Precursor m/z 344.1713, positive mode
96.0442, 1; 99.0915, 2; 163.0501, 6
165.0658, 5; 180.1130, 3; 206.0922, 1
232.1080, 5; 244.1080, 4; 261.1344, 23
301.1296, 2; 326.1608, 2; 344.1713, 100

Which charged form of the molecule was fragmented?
[M+H]+
Enter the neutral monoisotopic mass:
343.1644
Anyone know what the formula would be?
C17H21N5O3
Determine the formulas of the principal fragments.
261.1344 C13H17N4O2+, 232.1080 C12H14N3O2+, 163.0501 C8H7N2O2+
Loss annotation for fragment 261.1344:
C4H5NO
Sum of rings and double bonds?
10
Proposed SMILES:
CNC(=O)c1ccc(C(=O)N2CCN(Cc3cc(C)no3)CC2)cn1
MS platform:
Orbitrap ID-X
Collision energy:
NCE 15
